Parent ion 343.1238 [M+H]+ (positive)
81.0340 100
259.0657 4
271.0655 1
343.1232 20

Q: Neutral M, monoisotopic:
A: 342.1150
Q: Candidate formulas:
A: C17H18N4O2S (+4.3 ppm), C12H19ClN8S (+6.8 ppm), C9H17F3N8OS (-9.6 ppm), C18H21ClF2O2 (-9.6 ppm); 78 CHNOPSFCl formulas within 10 ppm
Q: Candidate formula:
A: C17H18N4O2S
Q: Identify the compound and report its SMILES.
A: c1ccc(-c2nnc(SC3CCOCC3)n2Cc2ccco2)nc1
Q: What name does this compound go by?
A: 2-{4-[(furan-2-yl)methyl]-5-(oxan-4-ylsulfanyl)-4H-1,2,4-triazol-3-yl}pyridine
Q: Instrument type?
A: Bruker timsTOF Pro 2
Q: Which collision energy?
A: 20/40/60 eV combined
